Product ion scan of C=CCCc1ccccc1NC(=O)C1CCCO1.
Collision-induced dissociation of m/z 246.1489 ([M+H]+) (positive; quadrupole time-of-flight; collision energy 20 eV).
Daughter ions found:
large: 71.0499 [C4H7O+] 148.1133 [C10H14N+] 192.1029 [C11H14NO2+] 204.1029 [C12H14NO2+] 246.1496 [C15H20NO2+]. medium: 94.0656 [C6H8N+] 106.0657 [C7H8N+]. small: 228.1385 [C15H18NO+].
